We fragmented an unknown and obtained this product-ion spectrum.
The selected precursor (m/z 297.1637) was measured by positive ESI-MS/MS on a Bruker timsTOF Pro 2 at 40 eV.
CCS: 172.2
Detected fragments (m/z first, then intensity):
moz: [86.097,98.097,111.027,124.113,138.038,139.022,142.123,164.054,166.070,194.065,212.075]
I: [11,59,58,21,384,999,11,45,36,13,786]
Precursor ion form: [M+H]+
If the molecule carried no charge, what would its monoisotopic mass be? 296.1558
Top-ranked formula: C15H24N2O2S
Which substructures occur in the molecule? amide; alcohol; tertiary amine; piperidine; thiophene
Annotation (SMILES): Cc1scc(C(=O)NC(CO)CN2CCCCC2)c1C
Which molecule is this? N-[1-hydroxy-3-(piperidin-1-yl)propan-2-yl]-4,5-dimethylthiophene-3-carboxamide
